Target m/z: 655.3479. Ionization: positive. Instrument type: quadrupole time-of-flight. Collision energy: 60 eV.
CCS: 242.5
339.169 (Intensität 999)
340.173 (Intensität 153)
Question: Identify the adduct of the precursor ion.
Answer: [2M+Na]+
Question: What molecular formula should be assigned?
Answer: C18H24N2O3
Question: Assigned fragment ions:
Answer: 339.169 C18H24N2NaO3+
